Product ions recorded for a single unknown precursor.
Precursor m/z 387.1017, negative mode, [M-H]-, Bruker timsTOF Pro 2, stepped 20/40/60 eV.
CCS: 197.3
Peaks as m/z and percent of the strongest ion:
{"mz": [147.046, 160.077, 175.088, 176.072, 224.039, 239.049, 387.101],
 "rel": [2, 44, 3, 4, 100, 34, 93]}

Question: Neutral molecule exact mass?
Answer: 388.1093
Question: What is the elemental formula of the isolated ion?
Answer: C19H19N2O5S-
Question: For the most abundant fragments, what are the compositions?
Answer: 239.049 C10H11N2O3S-, 224.039 C10H10NO3S-, 160.077 C10H10NO-
Question: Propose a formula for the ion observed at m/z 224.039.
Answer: C10H10NO3S-
Question: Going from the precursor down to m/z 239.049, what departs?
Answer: C9H8O2
Question: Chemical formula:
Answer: C19H20N2O5S
Question: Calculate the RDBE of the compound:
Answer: 11
Question: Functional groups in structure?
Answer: carboxylic acid, lactam, sulfonamide, benzene ring
Question: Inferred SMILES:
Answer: O=C(O)C(Cc1ccccc1)NS(=O)(=O)c1ccc(N2CCCC2=O)cc1
Question: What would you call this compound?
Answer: (2R)-2-[4-(2-oxopyrrolidin-1-yl)benzenesulfonamido]-3-phenylpropanoic acid
